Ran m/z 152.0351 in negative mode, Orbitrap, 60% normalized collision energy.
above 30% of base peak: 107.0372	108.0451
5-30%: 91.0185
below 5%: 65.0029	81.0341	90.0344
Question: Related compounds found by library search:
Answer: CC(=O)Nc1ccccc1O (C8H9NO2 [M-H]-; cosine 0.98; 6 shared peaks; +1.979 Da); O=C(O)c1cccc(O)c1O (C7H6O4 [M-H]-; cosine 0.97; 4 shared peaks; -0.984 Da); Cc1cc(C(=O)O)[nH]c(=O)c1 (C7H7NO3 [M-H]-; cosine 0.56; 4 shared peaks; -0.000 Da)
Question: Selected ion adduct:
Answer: [M-H]-
Question: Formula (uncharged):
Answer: C7H7NO3
Question: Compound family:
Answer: Benzenoids > Benzene and substituted derivatives > Benzoic acids and derivatives
Question: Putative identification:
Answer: 3-Amino-4-hydroxybenzoic acid
Question: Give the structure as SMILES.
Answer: Nc1cc(C(=O)O)ccc1O
Question: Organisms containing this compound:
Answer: Streptomyces griseus
